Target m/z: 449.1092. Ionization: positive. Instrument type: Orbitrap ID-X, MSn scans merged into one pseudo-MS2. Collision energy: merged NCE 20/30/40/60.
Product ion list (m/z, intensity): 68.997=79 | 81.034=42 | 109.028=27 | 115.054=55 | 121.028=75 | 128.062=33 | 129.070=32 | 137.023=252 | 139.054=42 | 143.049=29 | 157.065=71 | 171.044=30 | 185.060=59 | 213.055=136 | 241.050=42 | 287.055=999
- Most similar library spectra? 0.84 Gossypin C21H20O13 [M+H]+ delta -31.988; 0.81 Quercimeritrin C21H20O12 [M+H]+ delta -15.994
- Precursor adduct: [M]+
- What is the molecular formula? C21H21O11+
- What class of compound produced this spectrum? Phenylpropanoids and polyketides > Flavonoids > Flavonoid glycosides
- From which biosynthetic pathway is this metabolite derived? Shikimates and Phenylpropanoids / Flavonoids
- Which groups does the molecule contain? phenol; alcohol; glycoside; benzene ring
- Inferred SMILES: OCC1OC(Oc2cc3c(O)cc(O)cc3[o+]c2-c2ccc(O)c(O)c2)C(O)C(O)C1O
- Reported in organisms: Vitis vinifera, Vaccinium myrtillus, Allium cepa, among others
